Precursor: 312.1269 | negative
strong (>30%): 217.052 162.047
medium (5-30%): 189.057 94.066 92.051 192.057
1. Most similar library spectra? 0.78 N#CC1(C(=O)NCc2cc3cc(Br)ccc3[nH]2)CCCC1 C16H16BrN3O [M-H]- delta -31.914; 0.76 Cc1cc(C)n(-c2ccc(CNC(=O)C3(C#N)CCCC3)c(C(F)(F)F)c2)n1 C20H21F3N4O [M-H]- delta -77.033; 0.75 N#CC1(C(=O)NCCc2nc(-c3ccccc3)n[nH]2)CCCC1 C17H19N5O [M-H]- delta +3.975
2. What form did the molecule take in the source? [M-H]-
3. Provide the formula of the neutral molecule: C16H16FN5O
4. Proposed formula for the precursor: C16H15FN5O-
5. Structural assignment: N#CC1(C(=O)NCc2nc(-c3ccc(F)cc3)n[nH]2)CCCC1
6. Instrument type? Bruker timsTOF Pro 2
7. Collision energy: 40 eV
8. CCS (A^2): 179.6
